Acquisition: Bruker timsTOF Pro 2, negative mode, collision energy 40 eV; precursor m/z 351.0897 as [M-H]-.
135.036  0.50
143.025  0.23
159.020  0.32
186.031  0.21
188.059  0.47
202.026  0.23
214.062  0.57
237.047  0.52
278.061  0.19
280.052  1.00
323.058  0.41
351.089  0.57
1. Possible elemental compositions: C14H18F2O8 (0.0 ppm), C18H13FN4O3 (-0.5 ppm), C16H20F4S2 (+7.7 ppm), C19H11F3N4 (+9.6 ppm); 108 CHNOPSFCl formulas within 10 ppm
2. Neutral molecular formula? C18H13FN4O3
3. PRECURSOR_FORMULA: C18H12FN4O3-
4. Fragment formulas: 323.058 C16H8FN4O3-; 188.059 C10H8N2O2-; 159.020 C8H3N2O2-; 143.025 C8H3N2O-; 135.036 C7H4FN2-
5. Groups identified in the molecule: benzene ring; pyrimidine; aryl fluoride
6. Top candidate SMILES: CCn1c(=O)[nH]c2cc(-c3nc(-c4ccc(F)cc4)no3)ccc2c1=O
